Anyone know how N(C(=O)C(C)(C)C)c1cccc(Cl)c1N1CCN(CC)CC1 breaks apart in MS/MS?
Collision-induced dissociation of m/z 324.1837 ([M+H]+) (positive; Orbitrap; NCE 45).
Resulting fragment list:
{"ms2": [[41.0384, 2, "C3H5+"], [57.0696, 100, "C4H9+"], [72.0804, 6, "C4H10N+"], [179.0370, 2, "C9H8ClN2+"], [209.0715, 4], [240.1262, 5, "C12H19ClN3+"], [249.1060, 3], [324.1848, 2, "C17H27ClN3O+"]]}
